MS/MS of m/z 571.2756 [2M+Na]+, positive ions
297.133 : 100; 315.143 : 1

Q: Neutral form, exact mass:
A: 274.1430
Q: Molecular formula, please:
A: C14H18N4O2
Q: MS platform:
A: Bruker timsTOF Pro 2
Q: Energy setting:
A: 20 eV
Q: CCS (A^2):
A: 290.7
